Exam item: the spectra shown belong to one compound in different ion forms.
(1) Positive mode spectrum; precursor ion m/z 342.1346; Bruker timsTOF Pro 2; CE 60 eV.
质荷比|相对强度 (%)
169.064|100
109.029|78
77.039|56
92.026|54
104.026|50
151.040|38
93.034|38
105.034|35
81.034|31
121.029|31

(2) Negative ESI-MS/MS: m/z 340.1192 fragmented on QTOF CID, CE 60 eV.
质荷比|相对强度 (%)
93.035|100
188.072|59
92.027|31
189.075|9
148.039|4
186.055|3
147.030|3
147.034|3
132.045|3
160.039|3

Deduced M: 341.1273 from 342.1346 as [M+H]+; 341.1265 from 340.1192 as [M-H]-.
Give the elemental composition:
C19H19NO5
Assigned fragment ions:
from the [M-H]- precursor, 188.072 C11H10NO2-, 186.055 C11H8NO2-, 148.039 C8H6NO2-, 93.035 C6H5O-, 92.027 C6H4O-
Translate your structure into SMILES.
O=C(O)COc1cccc(C(=O)N2CCC(Oc3ccccc3)C2)c1
